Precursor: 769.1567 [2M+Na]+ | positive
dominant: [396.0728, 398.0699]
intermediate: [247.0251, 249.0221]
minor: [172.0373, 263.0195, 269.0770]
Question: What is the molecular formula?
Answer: C18H16ClN3O4
Question: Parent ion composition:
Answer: C36H32Cl2N6NaO8+
Question: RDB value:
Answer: 12
Question: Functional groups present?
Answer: amide; methoxy; benzene ring; aryl chloride
Question: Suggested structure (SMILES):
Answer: COc1ccc(-c2nonc2NC(=O)C(C)Oc2ccccc2Cl)cc1
Question: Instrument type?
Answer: Bruker timsTOF Pro 2
Question: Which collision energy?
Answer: stepped 20/40/60 eV
Question: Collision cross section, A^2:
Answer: 284.4
